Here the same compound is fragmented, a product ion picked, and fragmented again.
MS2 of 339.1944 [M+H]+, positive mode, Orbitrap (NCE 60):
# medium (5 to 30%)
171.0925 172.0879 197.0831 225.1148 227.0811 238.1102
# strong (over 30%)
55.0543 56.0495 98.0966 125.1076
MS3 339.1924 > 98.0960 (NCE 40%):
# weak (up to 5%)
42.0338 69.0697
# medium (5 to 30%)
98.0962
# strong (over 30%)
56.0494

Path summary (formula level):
C18H23N6O+ -(C12H11N5O)-> C6H12N+
Proposed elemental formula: C18H22N6O. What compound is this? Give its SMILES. Cc1cccc(Nc2nc3nonc3nc2N2CCC(C)CC2)c1C.
